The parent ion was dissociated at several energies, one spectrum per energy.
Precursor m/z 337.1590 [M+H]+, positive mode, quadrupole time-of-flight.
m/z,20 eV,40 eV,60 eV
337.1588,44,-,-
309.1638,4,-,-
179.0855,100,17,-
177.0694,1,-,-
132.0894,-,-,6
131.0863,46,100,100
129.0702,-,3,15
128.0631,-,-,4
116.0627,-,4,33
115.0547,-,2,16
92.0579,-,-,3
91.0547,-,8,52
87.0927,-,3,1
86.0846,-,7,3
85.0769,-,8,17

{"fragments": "131.0863 C10H11+, 129.0702 C10H9+, 116.0627 C9H8+, 115.0547 C9H7+, 91.0547 C7H7+, 85.0769 C4H9N2+", "formula": "C17H24N2O3S", "smiles": "CCS(=O)(=O)N1CCN(C(=O)Cc2ccc3c(c2)CCC3)CC1"}
